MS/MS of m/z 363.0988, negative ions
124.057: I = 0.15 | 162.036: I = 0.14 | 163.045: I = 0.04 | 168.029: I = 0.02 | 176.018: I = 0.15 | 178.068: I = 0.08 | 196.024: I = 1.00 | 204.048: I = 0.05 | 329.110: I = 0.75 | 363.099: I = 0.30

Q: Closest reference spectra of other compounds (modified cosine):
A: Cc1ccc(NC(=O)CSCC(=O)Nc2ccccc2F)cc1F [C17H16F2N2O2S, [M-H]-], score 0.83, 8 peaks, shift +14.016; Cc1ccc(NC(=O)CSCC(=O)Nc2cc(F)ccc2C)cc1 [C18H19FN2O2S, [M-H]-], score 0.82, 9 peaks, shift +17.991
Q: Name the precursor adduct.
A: [M-H]-
Q: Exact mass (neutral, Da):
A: 364.1057
Q: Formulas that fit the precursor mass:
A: C18H18F2N2O2S (+1.0 ppm), C13H27ClFO4PS (+5.6 ppm), C15H20Cl2F2N4 (+7.6 ppm), C14H22Cl2F4N2 (-9.7 ppm); 129 CHNOPSFCl formulas within 10 ppm
Q: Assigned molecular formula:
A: C18H18F2N2O2S
Q: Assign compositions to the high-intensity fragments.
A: 204.048 C11H10NOS-; 196.024 C9H7FNOS-; 176.018 C9H6NOS-; 124.057 C7H7FN-
Q: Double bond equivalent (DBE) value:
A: 10
Q: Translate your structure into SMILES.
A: Cc1ccc(NC(=O)CSCC(=O)Nc2ccc(C)c(F)c2)cc1F
Q: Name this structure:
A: N-(3-fluoro-4-methylphenyl)-2-({[(3-fluoro-4-methylphenyl)carbamoyl]methyl}sulfanyl)acetamide
Q: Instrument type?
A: Bruker timsTOF Pro 2
Q: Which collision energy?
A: 20 eV
Q: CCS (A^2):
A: 190.2
